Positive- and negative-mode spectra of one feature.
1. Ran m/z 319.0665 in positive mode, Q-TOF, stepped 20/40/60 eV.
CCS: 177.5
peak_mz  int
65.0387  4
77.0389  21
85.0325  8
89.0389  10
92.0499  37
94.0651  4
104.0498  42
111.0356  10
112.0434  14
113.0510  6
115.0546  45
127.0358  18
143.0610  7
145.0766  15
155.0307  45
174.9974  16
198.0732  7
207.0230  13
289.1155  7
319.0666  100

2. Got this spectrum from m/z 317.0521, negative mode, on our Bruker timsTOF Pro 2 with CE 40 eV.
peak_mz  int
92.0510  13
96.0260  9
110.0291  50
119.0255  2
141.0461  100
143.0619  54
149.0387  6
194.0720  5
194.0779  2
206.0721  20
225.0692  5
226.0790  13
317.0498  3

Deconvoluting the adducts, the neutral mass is 318.0592 from 319.0665 as [M+H]+; 318.0594 from 317.0521 as [M-H]-.
Based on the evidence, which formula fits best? C14H11FN4O2S. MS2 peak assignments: from the [M+H]+ precursor, 207.0230 C9H7N2O2S+, 174.9974 C5H4FN2O2S+, 113.0510 C5H6FN2+, 111.0356 C5H4FN2+, 77.0389 C6H5+. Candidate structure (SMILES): O=S(=O)(Nc1ccncc1F)c1cnn(-c2ccccc2)c1. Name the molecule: N-(3-fluoropyridin-4-yl)-1-phenyl-1H-pyrazole-4-sulfonamide.
